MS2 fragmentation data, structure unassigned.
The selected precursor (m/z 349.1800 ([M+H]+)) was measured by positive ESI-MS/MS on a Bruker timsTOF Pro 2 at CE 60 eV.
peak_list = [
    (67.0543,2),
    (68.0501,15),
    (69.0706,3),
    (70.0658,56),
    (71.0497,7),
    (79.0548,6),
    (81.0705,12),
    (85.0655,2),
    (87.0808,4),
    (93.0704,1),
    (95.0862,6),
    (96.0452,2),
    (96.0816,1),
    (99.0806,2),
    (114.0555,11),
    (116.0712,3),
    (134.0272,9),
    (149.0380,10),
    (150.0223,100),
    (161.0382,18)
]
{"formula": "C15H28N2O5S", "smiles": "CC(C)(C)C1OCCCC1CNS(=O)(=O)N1CCCC1C(=O)O"}
